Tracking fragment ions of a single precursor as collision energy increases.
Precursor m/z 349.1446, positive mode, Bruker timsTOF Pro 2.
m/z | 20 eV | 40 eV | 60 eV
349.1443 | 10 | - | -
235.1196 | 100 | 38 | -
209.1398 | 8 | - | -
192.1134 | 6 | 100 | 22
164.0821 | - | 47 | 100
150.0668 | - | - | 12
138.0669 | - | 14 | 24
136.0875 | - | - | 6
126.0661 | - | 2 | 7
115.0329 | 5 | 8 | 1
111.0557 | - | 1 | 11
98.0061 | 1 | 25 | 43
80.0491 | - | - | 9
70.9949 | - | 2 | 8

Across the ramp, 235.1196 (C11H15N4O2+) is the base peak at the low end and 164.0821 (C8H10N3O+) at the high end.
Adduct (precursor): [M+H]+. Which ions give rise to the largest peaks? 235.1196 C11H15N4O2+, 192.1134 C10H14N3O+, 164.0821 C8H10N3O+, 150.0668 C7H8N3O+, 138.0669 C6H8N3O+, 111.0557 C5H7N2O+, 98.0061 C4H4NS+. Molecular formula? C15H20N6O2S. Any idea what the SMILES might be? Cn1ccnc(N2CCCC(NC(=O)NCc3cscn3)C2)c1=O.
